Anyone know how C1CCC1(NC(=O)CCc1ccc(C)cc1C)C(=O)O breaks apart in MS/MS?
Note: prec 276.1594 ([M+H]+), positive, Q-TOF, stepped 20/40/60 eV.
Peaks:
119.086 100 C9H11+
116.071 28 C5H10NO2+
91.055 14 C7H7+
133.102 14 C10H13+
70.066 8 C4H8N+
103.055 4 C8H7+
104.062 3 C8H8+
230.154 3 C15H20NO+
77.039 3 C6H5+
105.070 3 C8H9+
98.061 3 C5H8NO+
115.055 2 C9H7+
